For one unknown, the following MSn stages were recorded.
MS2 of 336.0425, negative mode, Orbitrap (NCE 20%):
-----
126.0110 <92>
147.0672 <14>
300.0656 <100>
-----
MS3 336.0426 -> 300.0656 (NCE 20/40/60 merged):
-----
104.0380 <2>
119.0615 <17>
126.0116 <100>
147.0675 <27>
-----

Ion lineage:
C14H12Cl2N5O- -(ClH)-> C14H11ClN5O-
Q: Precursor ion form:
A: [M+Cl]-
Q: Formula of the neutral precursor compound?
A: C14H12ClN5O
Q: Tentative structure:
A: Cn1nnc2cc(NC(=O)Nc3ccc(Cl)cc3)ccc21
